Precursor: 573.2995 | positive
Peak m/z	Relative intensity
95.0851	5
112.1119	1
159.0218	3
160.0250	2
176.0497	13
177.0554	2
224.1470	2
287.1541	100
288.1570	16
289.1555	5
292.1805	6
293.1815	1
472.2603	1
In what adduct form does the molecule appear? [2M+H]+. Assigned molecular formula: C12H22N4O2S. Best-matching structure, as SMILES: Cc1nc(S(=O)(=O)NC2CCCCC2CN)cn1C. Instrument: Bruker timsTOF Pro 2. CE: 20/40/60 eV combined. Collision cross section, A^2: 230.8.
